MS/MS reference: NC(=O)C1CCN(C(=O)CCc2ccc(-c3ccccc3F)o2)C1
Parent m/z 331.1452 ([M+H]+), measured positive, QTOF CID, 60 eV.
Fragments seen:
m/z 70.065 (I=24) "C4H8N+"
m/z 86.060 (I=27) "C4H8NO+"
m/z 95.029 (I=13) "C6H4F+"
m/z 98.060 (I=42) "C5H8NO+"
m/z 123.025 (I=48)
m/z 127.055 (I=70) "C10H7+"
m/z 146.053 (I=81) "C10H7F+"
m/z 175.056 (I=100) "C11H8FO+"
CCS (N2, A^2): 177.2
